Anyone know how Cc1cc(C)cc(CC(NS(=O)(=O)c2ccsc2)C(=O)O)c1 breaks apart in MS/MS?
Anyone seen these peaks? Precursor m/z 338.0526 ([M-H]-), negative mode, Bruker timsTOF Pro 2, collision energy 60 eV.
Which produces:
77.966:126 82.997:999 97.000:58 98.007:30 146.958:70 161.969:245
Ion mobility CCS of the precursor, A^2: 179.2
